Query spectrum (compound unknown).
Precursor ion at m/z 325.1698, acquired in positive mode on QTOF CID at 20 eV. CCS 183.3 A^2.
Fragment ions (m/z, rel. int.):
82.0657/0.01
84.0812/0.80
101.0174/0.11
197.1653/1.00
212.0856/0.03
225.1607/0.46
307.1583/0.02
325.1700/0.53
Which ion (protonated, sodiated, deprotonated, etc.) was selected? [M+H]+
Looking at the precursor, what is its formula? C15H25N4O2S+
Empirical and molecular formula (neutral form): C15H24N4O2S
Canonical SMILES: CC(C)CC(NC(=O)C1CCCN1C)C(=O)Nc1nccs1
